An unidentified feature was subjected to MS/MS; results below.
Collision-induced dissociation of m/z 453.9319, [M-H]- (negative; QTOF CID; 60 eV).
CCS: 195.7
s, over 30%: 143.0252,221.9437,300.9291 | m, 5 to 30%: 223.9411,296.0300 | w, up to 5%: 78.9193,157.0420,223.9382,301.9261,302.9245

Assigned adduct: [M-H]-. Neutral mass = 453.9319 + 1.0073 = 454.9392 Da.
The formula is C16H11BrFN3O3S2 (-3.8 ppm, RDBE 12).
Formulas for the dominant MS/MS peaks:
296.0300 C15H7FN3OS-, loss of CH3BrO2S
78.9193 Br-, loss of C16H10FN3O3S2; bromide
Rough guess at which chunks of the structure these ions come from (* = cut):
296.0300 *c1ccc(C(=O)Nc2nc(-c3ccc(F)cc3)ns2)cc1*
Final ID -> n1c(-c2ccc(F)cc2)nsc1NC(=O)c1ccc(S(C)(=O)=O)c(Br)c1 | C16H11BrFN3O3S2
